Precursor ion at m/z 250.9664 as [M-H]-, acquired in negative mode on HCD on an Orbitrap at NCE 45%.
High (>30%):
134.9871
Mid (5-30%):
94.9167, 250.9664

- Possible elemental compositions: C9H2FN2O4P (+0.2 ppm), C10H2ClFN2O3 (-0.5 ppm), C5H3Cl2FN6O (+2.9 ppm), C12H6Cl2O2 (-3.2 ppm), C5H11Cl2FN2S2 (+4.8 ppm); 14 CHNOPSFCl formulas within 5 ppm
- Neutral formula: C12H6Cl2O2
- Annotated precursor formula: C12H5Cl2O2-
- Index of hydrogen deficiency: 9
